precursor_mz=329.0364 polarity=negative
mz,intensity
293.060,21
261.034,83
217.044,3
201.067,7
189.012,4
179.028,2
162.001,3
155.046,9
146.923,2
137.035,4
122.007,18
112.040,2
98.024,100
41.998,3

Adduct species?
[M-H]-
Which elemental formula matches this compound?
C13H15ClN2O4S
Notes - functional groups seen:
amide, imide, methoxy, thiophene, aryl chloride
Report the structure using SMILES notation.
Clc1ccc(C(CNC(=O)CN2C(=O)CCC2=O)OC)s1
Instrument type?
Orbitrap ID-X
Energy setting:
NCE 30%
